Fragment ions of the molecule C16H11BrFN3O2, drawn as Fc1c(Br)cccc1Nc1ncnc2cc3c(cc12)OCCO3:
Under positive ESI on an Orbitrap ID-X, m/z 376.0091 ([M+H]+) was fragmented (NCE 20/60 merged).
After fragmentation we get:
213.070	152
221.059	318
241.065	257
277.085	158	C16H11N3O2+
278.093	213	C16H12N3O2+
299.977	131	C13H7BrN3O+
302.981	198
376.009	999	C16H12BrFN3O2+
